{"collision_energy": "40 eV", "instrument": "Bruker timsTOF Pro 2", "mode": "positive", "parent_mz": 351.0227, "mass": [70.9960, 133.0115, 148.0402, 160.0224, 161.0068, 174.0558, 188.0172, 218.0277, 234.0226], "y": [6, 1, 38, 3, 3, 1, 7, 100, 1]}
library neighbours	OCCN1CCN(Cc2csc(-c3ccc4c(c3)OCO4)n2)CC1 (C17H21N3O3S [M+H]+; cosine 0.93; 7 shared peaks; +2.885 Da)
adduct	[M+H]+
formula	C13H10N4O4S2
fragments	218.0277 C11H8NO2S+; 188.0172 C10H6NOS+
smiles	O=S(=O)(Cc1csc(-c2ccc3c(c2)OCO3)n1)c1nnc[nH]1
